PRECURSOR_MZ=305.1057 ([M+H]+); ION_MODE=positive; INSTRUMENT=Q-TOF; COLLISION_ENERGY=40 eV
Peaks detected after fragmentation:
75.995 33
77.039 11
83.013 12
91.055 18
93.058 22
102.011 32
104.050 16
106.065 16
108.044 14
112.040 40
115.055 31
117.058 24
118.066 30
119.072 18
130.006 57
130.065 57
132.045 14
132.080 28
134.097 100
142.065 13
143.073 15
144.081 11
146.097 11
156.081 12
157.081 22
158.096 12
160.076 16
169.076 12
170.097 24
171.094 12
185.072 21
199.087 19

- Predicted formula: C16H17ClN2O2
- Structure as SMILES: C(=C)CN(C(=O)CCc1c(C)noc1Cl)c1ccccc1
